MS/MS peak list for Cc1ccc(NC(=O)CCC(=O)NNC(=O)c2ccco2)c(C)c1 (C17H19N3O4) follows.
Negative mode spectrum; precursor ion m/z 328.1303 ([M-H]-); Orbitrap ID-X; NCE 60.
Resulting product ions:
41.003 3 C2HO-
41.998 28 CNO-
57.009 42 CHN2O-
67.019 6 C4H3O-
98.025 100 C4H4NO2-
120.082 20 C8H10N-
125.036 77 C5H5N2O2-
156.082 27 C11H10N-
174.093 46 C11H12NO-
184.078 3 C12H10NO-
202.088 9 C12H12NO2-
